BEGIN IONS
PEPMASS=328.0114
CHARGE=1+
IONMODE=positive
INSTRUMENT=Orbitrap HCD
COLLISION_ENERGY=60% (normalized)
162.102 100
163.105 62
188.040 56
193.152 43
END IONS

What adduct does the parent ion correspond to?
[M+H]+
Neutral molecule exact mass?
327.0041
Formula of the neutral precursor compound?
C12H14BrN3OS
